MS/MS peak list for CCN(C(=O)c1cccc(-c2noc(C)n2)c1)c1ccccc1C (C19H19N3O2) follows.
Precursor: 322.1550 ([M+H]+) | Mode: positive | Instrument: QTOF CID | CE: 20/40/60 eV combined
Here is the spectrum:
- > 30 %: 187.051 [C10H7N2O2+],280.145 [C17H18N3O+],322.156 [C19H20N3O2+]
- 5–30 %: 90.034,117.045 [C7H5N2+],134.061 [C8H8NO+],145.041 [C8H5N2O+],159.056 [C9H7N2O+],186.067 [C10H8N3O+]
- ≤ 5 %: 91.055 [C7H7+],106.066 [C7H8N+],144.056,162.092 [C10H12NO+]
